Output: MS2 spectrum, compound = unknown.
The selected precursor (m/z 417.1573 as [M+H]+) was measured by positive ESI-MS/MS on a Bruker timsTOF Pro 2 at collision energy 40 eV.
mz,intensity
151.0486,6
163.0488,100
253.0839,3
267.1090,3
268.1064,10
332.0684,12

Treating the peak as [M+H]+ leaves a neutral of 417.1573 - 1.0073 = 416.1500 Da.
Entry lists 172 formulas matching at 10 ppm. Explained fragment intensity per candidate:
C26H19F3N2 0.0 ppm, 100%
C11H23F3N10S2 -0.1 ppm, 100%
C16H17F5N8 +0.9 ppm, 100%
C18H23F3N4O2S +1.5 ppm, 100%
On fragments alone C18H23F3N4O2S and C26H19F3N2 are a draw. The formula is C18H23F3N4O2S (+1.5 ppm, RDBE 8).
Main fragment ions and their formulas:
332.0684 C13H13F3N3O2S+, loss of piperidine (C5H11N)
268.1064 C13H13F3N3+, loss of C5H11NO2S
163.0488 C6H6F3N2+, loss of C12H18N2O2S
151.0486 C5H6F3N2+, loss of C13H18N2O2S
Candidate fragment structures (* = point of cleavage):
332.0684 *S(=O)(=O)c1ccc(C)c(NCc2nccn2CC(F)(F)F)c1
268.1064 *c1ccc(C)c(NCc2nccn2CC(F)(F)F)c1
163.0488 *Cc1nccn1CC(F)(F)F
151.0486 *c1nccn1CC(F)(F)F
We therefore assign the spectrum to Cc1ccc(S(=O)(=O)N2CCCCC2)cc1NCc1nccn1CC(F)(F)F, a compound of formula C18H23F3N4O2S.
